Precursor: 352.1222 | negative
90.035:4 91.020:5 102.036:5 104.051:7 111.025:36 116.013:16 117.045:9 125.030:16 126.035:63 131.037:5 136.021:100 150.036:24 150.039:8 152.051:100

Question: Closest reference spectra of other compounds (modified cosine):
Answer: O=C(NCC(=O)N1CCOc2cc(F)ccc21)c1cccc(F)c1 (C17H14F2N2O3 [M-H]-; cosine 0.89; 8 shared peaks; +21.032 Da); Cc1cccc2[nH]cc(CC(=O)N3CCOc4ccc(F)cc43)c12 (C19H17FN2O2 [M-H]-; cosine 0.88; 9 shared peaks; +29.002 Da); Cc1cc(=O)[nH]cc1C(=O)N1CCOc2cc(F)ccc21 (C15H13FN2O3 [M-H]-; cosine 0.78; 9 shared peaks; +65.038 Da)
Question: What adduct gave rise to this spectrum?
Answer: [M-H]-
Question: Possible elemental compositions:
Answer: C18H16FN5O2 (+1.9 ppm), C15H20FN5O2S (-7.6 ppm), C18H21F2NO2S (+9.5 ppm); 70 CHNOPSFCl formulas within 10 ppm
Question: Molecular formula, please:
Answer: C18H16FN5O2
Question: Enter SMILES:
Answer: CC(C(=O)N1CCOc2cc(F)ccc21)n1nnc(-c2ccccc2)n1
Question: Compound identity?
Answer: 1-(7-fluoro-3,4-dihydro-2H-1,4-benzoxazin-4-yl)-2-(5-phenyl-2H-1,2,3,4-tetrazol-2-yl)propan-1-one
Question: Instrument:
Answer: Bruker timsTOF Pro 2
Question: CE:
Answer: 60 eV
Question: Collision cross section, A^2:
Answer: 180.3
